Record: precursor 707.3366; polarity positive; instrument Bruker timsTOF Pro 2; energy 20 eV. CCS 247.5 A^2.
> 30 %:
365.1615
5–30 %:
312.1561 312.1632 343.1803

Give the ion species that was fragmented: [2M+Na]+
Which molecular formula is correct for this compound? C15H26N4O3S
How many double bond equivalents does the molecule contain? 5
